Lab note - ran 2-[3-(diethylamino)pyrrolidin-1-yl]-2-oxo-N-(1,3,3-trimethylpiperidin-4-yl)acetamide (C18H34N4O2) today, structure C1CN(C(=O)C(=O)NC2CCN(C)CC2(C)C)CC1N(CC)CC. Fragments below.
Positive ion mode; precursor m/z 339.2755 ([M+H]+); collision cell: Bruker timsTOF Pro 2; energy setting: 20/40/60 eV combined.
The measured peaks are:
{"mz_values": [82.0652,83.0730,83.0855,84.0808,94.0648,95.0604,108.0812,113.0713,126.1280,135.0924,141.1033,161.1081,169.1344,179.1185,339.2758], "intensity_values": [32,28,76,143,26,47,25,20,328,155,40,27,235,196,999], "ion": ["C5H8N+","C5H9N+","C6H11+","C5H10N+","C6H8N+","C5H7N2+","C7H10N+","C5H9N2O+","C8H16N+","C8H11N2+","C7H13N2O+","C10H13N2+","C9H17N2O+","C10H15N2O+","C18H35N4O2+"]}
Collision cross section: 188.2
